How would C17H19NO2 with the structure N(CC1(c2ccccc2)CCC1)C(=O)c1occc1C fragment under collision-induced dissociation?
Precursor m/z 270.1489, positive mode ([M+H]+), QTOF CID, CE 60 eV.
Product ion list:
tall, 30-100%: 91.0547 [C7H7+]. medium, 5-30%: 65.0391 [C5H5+], 109.0289 [C6H5O2+], 115.0544 [C9H7+].
